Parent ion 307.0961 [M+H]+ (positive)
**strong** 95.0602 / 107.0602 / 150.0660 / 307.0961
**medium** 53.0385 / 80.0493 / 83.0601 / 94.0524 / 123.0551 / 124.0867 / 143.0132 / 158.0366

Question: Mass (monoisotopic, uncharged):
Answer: 306.0884
Question: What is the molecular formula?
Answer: C14H15ClN4O2
Question: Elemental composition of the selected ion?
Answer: C14H16ClN4O2+
Question: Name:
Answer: N-(5-CHLORO-2-METHOXYPHENYL)-1H,4H,5H,6H,7H-IMIDAZO[4,5-C]PYRIDINE-5-CARBOXAMIDE
Question: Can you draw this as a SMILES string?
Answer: COc1ccc(Cl)cc1NC(=O)N1CCc2nc[nH]c2C1
Question: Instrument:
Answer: Orbitrap ID-X, MSn scans merged into one pseudo-MS2
Question: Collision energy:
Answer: stepped or merged NCE 20/30/40/60
